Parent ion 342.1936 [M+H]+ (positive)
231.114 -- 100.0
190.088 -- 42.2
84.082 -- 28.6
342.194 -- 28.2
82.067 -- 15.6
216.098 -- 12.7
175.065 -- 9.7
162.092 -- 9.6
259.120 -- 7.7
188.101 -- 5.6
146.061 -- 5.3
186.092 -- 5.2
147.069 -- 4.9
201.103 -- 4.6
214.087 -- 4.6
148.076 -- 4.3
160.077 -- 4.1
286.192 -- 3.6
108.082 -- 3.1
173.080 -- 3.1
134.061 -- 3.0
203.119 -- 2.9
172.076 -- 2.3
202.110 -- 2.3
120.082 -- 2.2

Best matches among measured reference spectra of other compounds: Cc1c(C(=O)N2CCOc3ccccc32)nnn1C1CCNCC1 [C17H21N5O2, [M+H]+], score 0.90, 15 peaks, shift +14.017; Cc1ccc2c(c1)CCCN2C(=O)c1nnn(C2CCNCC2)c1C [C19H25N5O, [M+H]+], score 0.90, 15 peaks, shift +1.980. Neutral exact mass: 341.1852. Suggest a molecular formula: C18H23N5O2. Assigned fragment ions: 259.120 C13H15N4O2+, 162.092 C10H12NO+, 146.061 C9H8NO+, 84.082 C5H10N+, 82.067 C5H8N+. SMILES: Cc1ccc2c(c1)OCCN2C(=O)c1nnn(C2CCNCC2)c1C. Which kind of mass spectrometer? Bruker timsTOF Pro 2. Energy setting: 20/40/60 eV combined. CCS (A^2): 190.3.
